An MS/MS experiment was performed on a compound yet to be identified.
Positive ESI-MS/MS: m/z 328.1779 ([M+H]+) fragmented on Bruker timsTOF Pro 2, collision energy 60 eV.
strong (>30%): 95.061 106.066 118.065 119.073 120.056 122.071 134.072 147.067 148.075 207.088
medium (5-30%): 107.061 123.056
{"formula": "C17H21N5O2", "groups": "aniline nitrogen; benzene ring; imidazole; pyrimidine", "smiles": "CCc1ccccc1NCCn1cnc2c1c(=O)n(C)c(=O)n2C"}
